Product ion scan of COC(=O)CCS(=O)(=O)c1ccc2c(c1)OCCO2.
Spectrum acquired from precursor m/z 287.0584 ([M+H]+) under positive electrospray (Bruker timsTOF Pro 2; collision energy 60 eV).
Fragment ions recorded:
LARGE [above 30% of base peak]: 167.989, 156.995, 120.021
MEDIUM [5-30%]: 183.012, 135.047, 135.042, 134.034, 130.004, 129.000, 125.023, 107.018, 107.013, 92.026, 82.996, 77.039
Collision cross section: 157.6
